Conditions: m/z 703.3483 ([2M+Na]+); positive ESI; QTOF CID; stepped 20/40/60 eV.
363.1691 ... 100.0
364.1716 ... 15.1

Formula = C20H24N2O3
Fragments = 363.1691 C20H24N2NaO3+
